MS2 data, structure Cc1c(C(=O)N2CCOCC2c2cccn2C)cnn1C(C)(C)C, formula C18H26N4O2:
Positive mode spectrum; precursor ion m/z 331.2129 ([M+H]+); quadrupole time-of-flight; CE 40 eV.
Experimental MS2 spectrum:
over 30%	109.0405 [C5H5N2O+]
5 to 30%	152.0824 [C7H10N3O+] 124.0763 [C7H10NO+]
Ion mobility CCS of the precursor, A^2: 180.3
